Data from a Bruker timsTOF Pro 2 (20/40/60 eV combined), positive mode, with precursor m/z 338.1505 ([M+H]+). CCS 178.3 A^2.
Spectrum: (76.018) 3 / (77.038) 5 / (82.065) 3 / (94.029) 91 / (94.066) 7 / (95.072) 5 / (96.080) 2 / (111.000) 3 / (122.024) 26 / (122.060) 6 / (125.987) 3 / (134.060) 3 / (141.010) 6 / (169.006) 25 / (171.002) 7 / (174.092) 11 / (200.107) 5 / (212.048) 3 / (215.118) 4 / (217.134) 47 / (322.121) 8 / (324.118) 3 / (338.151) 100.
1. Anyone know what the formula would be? C19H19N3O3
2. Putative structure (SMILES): Cc1cccc2nc(C3CCN(C(=O)c4ccc(O)cn4)CC3)oc12
